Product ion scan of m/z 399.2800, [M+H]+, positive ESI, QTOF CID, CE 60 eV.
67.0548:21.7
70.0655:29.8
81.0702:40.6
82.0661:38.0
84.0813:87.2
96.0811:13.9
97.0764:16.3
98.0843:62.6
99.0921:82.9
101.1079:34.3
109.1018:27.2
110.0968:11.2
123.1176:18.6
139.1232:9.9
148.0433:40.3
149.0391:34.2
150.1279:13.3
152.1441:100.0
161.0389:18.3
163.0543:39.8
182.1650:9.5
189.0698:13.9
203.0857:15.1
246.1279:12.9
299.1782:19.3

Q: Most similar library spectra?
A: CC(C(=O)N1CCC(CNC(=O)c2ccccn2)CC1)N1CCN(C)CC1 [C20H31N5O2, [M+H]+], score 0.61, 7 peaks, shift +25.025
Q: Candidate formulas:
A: C17H39FN4O3S (+0.1 ppm), C20H38N4O2S (+3.0 ppm), C18H40FN2O4P (+4.4 ppm), C15H36F2N8S (-6.1 ppm), C24H40ClFO (-6.1 ppm); 33 CHNOPSFCl formulas within 10 ppm
Q: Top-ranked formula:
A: C20H38N4O2S
Q: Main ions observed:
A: 152.1441 C10H18N+, 99.0921 C5H11N2+, 84.0813 C5H10N+
Q: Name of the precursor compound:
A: 3-{[4-(4-methylpiperazin-1-yl)piperidin-1-yl]sulfonyl}-3-azaspiro[5.5]undecane
Q: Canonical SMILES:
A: CN1CCN(C2CCN(S(=O)(=O)N3CCC4(CCCCC4)CC3)CC2)CC1
